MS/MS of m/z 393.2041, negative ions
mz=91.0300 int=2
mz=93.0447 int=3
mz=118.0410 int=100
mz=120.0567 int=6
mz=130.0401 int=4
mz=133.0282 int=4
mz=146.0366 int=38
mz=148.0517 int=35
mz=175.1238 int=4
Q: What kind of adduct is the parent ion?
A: [M-H]-
Q: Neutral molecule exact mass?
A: 394.2117
Q: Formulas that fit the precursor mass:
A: C21H26N6O2 (-0.9 ppm), C15H30F4N2O5 (+5.8 ppm), C25H30O4 (-7.7 ppm); 66 CHNOPSFCl formulas within 10 ppm
Q: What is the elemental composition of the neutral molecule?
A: C21H26N6O2
Q: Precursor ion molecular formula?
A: C21H25N6O2-
Q: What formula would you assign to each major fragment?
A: 148.0517 C7H6N3O-; 146.0366 C7H4N3O-; 118.0410 C6H4N3-
Q: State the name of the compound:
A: 6-(4-methylpiperidin-1-yl)-N-[2-(3-oxopiperazin-1-yl)pyridin-3-yl]pyridine-3-carboxamide
Q: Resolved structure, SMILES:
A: CC1CCN(c2ccc(C(=O)Nc3cccnc3N3CCNC(=O)C3)cn2)CC1
Q: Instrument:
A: Bruker timsTOF Pro 2
Q: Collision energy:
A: 60 eV
Q: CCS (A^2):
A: 208.5
